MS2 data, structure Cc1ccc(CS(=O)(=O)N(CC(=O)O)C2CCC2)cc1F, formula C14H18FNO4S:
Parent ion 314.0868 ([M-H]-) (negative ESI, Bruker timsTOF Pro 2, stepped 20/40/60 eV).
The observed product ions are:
Major, over 30%: 128.071 [C6H10NO2-] / 314.088 [C14H17FNO4S-]
Moderate, 5 to 30%: 187.024 [C8H8FO2S-] / 123.062 [C8H8F-] / 167.051 / 100.041 [C4H6NO2-] / 270.098 [C13H17FNO2S-] / 79.958 [O3S-]
Minor, up to 5%: 186.016 [C8H7FO2S-] / 234.130
CCS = 169.6
